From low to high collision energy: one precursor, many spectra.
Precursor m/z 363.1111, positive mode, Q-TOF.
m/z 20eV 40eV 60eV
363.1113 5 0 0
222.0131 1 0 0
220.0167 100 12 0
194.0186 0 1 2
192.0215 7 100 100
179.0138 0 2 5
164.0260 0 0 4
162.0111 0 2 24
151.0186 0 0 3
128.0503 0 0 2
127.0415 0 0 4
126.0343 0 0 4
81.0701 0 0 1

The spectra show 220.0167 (C11H7ClNO2+) as the strongest signal at low energy, with 192.0215 (C10H7ClNO+) taking its place at high energy.
- How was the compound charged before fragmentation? [M+H]+
- Determine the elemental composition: C18H19ClN2O4
- SMILES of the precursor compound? C1(NC(=O)COc2ccc(Cl)c3cccnc23)CCC(C(=O)O)CC1
